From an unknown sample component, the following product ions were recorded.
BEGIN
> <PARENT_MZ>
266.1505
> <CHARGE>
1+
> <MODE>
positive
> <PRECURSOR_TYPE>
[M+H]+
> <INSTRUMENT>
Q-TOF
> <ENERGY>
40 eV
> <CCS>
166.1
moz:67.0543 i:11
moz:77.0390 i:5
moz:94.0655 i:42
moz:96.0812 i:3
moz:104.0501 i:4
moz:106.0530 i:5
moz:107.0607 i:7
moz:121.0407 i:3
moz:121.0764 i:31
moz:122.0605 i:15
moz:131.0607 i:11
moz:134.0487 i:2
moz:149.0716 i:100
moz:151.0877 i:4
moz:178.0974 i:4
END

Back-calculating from [M+H]+, 266.1505 - 1.0073 yields a neutral mass of 265.1432 Da.
My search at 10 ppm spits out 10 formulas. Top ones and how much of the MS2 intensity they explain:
C13H19N3O3 +2.2 ppm, 100%
C7H20N7O2P +6.1 ppm, 74%
C11H16FN7 -7.2 ppm, 90%
C13H19F4N -8.1 ppm, 24%
Checked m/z 151.0877 again - fits C8H11N2O+ under C13H19N3O3, nothing fits under C11H16FN7.
Best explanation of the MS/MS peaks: C13H19N3O3 (+2.2 ppm, RDBE 6).
My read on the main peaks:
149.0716 C8H9N2O+, loss of C5H11NO2
131.0607 C8H7N2+, loss of C5H13NO3
121.0764 C7H9N2+, loss of C6H11NO3
107.0607 C6H7N2+, loss of C7H13NO3
106.0530 C6H6N2+, loss of C7H14NO3
94.0655 C6H8N+, loss of C7H12N2O3
67.0543 C5H7+, loss of C8H13N3O3
These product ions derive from CC(C)c1ncncc1C(=O)NCC(C)(C)C(=O)O, molecular formula C13H19N3O3.
